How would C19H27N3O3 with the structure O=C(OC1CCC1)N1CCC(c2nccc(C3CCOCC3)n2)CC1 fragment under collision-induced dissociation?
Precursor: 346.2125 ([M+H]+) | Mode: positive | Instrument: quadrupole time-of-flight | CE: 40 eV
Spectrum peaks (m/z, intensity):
<ms2>
  <ion x="121.0766" RelativeIntensity="3" label="C7H9N2+"/>
  <ion x="136.0770" RelativeIntensity="4" label="C8H10NO+"/>
  <ion x="147.0924" RelativeIntensity="3" label="C9H11N2+"/>
  <ion x="148.1000" RelativeIntensity="8" label="C9H12N2+"/>
  <ion x="185.1078" RelativeIntensity="5" label="C12H13N2+"/>
  <ion x="201.1393" RelativeIntensity="6" label="C13H17N2+"/>
  <ion x="205.1340" RelativeIntensity="6" label="C12H17N2O+"/>
  <ion x="213.1393" RelativeIntensity="5" label="C14H17N2+"/>
  <ion x="217.1346" RelativeIntensity="11" label="C13H17N2O+"/>
  <ion x="218.1325" RelativeIntensity="5"/>
  <ion x="229.1338" RelativeIntensity="5" label="C14H17N2O+"/>
  <ion x="231.1502" RelativeIntensity="100" label="C14H19N2O+"/>
  <ion x="244.1454" RelativeIntensity="12" label="C14H18N3O+"/>
  <ion x="246.1607" RelativeIntensity="43" label="C14H20N3O+"/>
  <ion x="248.1769" RelativeIntensity="53" label="C14H22N3O+"/>
  <ion x="256.1449" RelativeIntensity="10" label="C15H18N3O+"/>
  <ion x="260.1758" RelativeIntensity="6" label="C15H22N3O+"/>
  <ion x="274.1560" RelativeIntensity="53" label="C15H20N3O2+"/>
  <ion x="300.2075" RelativeIntensity="8" label="C18H26N3O+"/>
  <ion x="302.2244" RelativeIntensity="6" label="C18H28N3O+"/>
</ms2>
CCS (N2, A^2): 181.7
